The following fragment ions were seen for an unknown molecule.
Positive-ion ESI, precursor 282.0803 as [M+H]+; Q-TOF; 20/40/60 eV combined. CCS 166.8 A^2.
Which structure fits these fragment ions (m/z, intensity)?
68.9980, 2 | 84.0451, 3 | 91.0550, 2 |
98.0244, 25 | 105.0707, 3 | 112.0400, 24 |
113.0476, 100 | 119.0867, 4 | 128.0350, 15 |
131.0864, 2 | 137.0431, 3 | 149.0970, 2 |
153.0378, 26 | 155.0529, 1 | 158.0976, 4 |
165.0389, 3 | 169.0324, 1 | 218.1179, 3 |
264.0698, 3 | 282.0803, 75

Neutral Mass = 281.0722
Precursor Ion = C13H16NO4S+
Fragments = 264.0698 C13H14NO3S+, 153.0378 C8H9OS+, 113.0476 C5H7NO2+, 112.0400 C5H6NO2+, 98.0244 C4H4NO2+
Neutral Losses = H2O (water) to 264.0698
Formula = C13H15NO4S
Rdbe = 7
Groups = sulfone, methoxy, benzene ring
Smiles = COc1cc(CS(=O)(=O)c2ccc(C)c(C)c2)on1
